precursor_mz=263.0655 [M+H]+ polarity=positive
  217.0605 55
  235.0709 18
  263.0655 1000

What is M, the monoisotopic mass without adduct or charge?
262.0590
Formulas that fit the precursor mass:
C12H10N2O5 (-2.9 ppm), C8H6F4N6 (-3.0 ppm), C11H16FO2PS (-4.0 ppm), C12H16ClFOS (-4.6 ppm); 15 CHNOPSFCl formulas within 5 ppm
MolecularFormula:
C12H10N2O5
Major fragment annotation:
217.0605 C11H9N2O3+
Predicted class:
Organoheterocyclic compounds > Diazanaphthalenes > Benzodiazines
Compound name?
cinoxacin
Canonical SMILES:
c1c2c(cc3c(=O)c(C(=O)O)nn(CC)c13)OCO2
Instrument:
Orbitrap ID-X
Collision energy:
NCE 20%
